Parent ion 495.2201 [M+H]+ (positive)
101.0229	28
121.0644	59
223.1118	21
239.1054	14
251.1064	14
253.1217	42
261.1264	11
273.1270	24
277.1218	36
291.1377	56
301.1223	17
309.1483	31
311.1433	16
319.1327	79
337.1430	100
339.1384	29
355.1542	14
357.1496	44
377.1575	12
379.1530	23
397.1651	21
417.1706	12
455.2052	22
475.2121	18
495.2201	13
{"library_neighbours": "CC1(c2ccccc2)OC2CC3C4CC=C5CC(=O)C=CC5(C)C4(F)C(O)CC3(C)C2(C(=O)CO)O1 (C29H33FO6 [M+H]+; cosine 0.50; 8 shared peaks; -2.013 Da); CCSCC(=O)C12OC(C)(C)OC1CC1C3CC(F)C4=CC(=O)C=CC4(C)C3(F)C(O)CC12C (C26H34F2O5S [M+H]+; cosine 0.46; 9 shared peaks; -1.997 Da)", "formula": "C26H32F2O7", "fragments": "475.2121 C26H32FO7+; 455.2052 C26H31O7+; 397.1651 C23H25O6+; 379.1530 C23H23O5+; 357.1496 C21H22FO4+; 253.1217 C17H17O2+; 121.0644 C8H9O+; 101.0229 C4H5O3+", "neutral_losses": "FH (hydrogen fluoride) to 475.2121", "class": "Steroids and steroid derivatives / Pregnane steroids", "smiles": "CC(=O)OCC(=O)C12OC(C)(C)OC1CC1C3CC(F)C4=CC(=O)C=CC4(C)C3(F)C(O)CC12C", "name": "fluocinonide", "instrument": "Orbitrap ID-X", "collision_energy": "NCE 15"}
